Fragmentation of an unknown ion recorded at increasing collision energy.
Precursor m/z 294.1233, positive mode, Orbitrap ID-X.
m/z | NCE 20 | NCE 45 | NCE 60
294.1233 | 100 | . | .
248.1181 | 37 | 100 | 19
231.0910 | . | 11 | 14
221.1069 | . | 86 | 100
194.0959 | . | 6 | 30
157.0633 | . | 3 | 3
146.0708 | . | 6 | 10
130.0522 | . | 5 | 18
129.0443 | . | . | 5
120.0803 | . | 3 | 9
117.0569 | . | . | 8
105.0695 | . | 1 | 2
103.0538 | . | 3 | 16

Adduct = [M+H]+
Formula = C17H15N3O2
Smiles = O=C(O)C(Cc1ccccc1)Nc1ncnc2ccccc12
